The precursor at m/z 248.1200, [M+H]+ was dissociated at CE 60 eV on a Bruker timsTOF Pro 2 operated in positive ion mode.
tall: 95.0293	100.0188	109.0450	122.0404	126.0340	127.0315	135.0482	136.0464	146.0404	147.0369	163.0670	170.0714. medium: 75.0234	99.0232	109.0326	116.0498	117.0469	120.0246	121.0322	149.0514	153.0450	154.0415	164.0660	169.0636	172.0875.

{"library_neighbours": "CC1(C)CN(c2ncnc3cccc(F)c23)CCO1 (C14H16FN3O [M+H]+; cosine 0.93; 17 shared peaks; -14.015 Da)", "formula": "C13H14FN3O", "diagnostic_ions": "109.0450 = fluorobenzyl", "smiles": "CC1COCCN1c1ncnc2cccc(F)c12"}
